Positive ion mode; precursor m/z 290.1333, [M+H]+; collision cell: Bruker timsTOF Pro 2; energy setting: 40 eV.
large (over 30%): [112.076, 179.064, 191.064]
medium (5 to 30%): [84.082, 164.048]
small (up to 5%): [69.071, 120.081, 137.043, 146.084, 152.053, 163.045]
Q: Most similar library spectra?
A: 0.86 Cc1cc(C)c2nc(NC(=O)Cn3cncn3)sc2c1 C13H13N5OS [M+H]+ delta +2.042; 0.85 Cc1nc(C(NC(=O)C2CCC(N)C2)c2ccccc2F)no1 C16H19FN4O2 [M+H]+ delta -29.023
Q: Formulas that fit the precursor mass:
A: C11H22ClF2NO3 (+1.4 ppm), C13H24NO2PS (-1.8 ppm), C15H19N3OS (+3.9 ppm), C17H17F2NO (-6.2 ppm), C8H16FN9S (+9.3 ppm); 27 CHNOPSFCl formulas within 10 ppm
Q: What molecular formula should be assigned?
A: C15H19N3OS
Q: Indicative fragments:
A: 84.082 = tetrahydropyridinium (piperidine type)
Q: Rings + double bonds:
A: 8
Q: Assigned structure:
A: Cc1ccc2sc(NCC3CCCNC3=O)nc2c1C
